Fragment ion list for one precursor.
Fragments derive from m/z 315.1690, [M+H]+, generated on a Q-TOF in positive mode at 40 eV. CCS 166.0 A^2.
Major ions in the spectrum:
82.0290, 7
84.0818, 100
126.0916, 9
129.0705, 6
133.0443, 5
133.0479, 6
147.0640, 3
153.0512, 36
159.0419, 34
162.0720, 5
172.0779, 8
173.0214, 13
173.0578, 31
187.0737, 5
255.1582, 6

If [M+H]+ is correct, the neutral compound is 315.1690 - 1.0073 = 314.1617 Da.
Q: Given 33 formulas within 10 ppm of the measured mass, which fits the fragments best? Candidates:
C16H21F3N2O +3.6 ppm, 96%
C14H18N8O +4.3 ppm, 91%
C13H28ClFN2OS +7.1 ppm, 87%
C12H28FN2O2PS +7.7 ppm, 90%
C13H22N4O5 +8.6 ppm, 91%
C14H18N8O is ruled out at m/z 133.0443, a fragment that C16H21F3N2O explains as C9H6F+.
The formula C16H21F3N2O best accounts for the observed fragments, at +3.6 ppm and RDBE 6.
What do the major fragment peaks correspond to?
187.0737 C10H10F3+, loss of C6H12N2O
173.0578 C9H8F3+, loss of C7H14N2O
172.0779 C11H10NO+, loss of C5H12F3N
159.0419 C8H6F3+, loss of C8H16N2O
153.0512 C9H7F2+, loss of C7H15FN2O
133.0443 C9H6F+, loss of C7H16F2N2O
126.0916 C7H12NO+, loss of C9H10F3N
84.0818 C5H10N+, loss of C11H12F3NO; tetrahydropyridinium (piperidine type)
82.0290 C4H4NO+, loss of C12H18F3N
Here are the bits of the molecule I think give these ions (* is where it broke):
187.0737 *CC(C)c1ccccc1C(F)(F)F
173.0578 *C(C)c1ccccc1C(F)(F)F
159.0419 *C(*)c1ccccc1C(F)(F)F
126.0916 *CC(=O)N1CCCC(*)C1
Hence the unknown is CC(CC(=O)N1CCCC(N)C1)c1ccccc1C(F)(F)F, corresponding to C16H21F3N2O.
